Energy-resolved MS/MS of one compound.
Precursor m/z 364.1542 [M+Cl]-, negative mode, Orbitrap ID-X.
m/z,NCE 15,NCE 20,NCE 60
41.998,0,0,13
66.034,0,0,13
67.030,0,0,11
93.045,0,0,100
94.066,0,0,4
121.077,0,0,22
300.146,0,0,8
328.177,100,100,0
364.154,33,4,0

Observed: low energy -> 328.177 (C17H22N5O2-) base peak; high energy -> 93.045 (C5H5N2-) base peak.
Question: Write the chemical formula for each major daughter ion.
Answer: 328.177 C17H22N5O2-, 121.077 C7H9N2-, 93.045 C5H5N2-, 67.030 C3H3N2-, 66.034 C4H4N-, 41.998 CNO-
Question: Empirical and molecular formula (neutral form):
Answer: C17H23N5O2
Question: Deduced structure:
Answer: O=C(NC1CC(Cn2cccn2)CC1O)c1[nH]ncc1C1CCC1
